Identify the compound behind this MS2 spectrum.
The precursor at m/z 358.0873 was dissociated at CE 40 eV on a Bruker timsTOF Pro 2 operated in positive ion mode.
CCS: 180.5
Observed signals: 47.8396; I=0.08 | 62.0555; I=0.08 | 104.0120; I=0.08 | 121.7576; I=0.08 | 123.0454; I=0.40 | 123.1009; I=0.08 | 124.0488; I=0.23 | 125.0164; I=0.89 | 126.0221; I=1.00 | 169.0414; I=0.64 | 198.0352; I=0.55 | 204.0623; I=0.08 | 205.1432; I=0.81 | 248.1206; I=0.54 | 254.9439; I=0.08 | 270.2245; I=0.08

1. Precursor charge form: [M+H]+
2. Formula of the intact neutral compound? C16H20ClNO4S
3. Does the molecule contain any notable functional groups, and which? carboxylic acid; sulfonamide; benzene ring; pyrrolidine; aryl chloride
4. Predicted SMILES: O=C(O)C1CC2CCCCC2N1S(=O)(=O)Cc1ccccc1Cl
